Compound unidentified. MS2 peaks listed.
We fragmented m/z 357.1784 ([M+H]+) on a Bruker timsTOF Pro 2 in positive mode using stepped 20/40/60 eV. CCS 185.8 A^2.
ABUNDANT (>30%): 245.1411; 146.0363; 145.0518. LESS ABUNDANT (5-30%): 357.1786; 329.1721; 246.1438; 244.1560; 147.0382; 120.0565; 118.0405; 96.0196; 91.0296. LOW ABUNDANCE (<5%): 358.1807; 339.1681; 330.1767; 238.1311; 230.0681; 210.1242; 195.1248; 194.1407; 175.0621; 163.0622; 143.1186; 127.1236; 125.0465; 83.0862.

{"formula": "C16H20N8O2", "smiles": "CC(C)(C)C(CNC(=O)c1c[nH]nn1)NC(=O)c1cnc2cccnn12"}
